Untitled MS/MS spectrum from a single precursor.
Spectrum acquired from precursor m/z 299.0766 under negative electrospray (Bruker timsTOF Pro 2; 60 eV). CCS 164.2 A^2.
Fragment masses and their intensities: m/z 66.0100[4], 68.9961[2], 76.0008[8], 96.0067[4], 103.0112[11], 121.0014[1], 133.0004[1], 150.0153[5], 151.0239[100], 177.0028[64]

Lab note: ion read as [M-H]-, so M = 299.0766 + 1.0073 = 300.0839 Da.
Formula: C12H11F3N4O2, +1.6 ppm, RDBE 8 (one of 49 candidates at 10 ppm).
Annotated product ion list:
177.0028 C4F3N4O-, loss of C8H10O
151.0239 C3H2F3N4-, loss of C9H8O2
103.0112 C3HF2N2-, loss of C9H9FN2O2
66.0100 C2N3-, loss of C10H10F3NO2
Substructure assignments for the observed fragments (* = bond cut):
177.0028 *C(=O)Nc1nnc(C(F)(F)F)[nH]1
151.0239 *Nc1nnc(C(F)(F)F)[nH]1
66.0100 *c1nnc(*)[nH]1
Everything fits 2-methoxy-2-phenyl-N-[5-(trifluoromethyl)-4H-1,2,4-triazol-3-yl]acetamide, C12H11F3N4O2, SMILES COC(C(=O)Nc1nnc(C(F)(F)F)[nH]1)c1ccccc1.
